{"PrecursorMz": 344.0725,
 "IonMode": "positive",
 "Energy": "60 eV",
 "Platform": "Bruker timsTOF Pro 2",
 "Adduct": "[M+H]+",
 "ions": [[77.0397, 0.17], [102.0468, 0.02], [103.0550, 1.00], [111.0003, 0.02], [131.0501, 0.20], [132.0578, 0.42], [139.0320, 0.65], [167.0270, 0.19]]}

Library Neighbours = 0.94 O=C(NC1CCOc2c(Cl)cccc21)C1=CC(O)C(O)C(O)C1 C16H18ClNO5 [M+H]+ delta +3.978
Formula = C15H18ClNO4S
Fragments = 139.0320 C8H8Cl+; 131.0501 C9H7O+; 103.0550 C8H7+
Groups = amide, sulfone, benzene ring, aryl chloride
Smiles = c1c(Cl)ccc2c1C(C(=O)NC1CCS(=O)(=O)CC1)CCO2
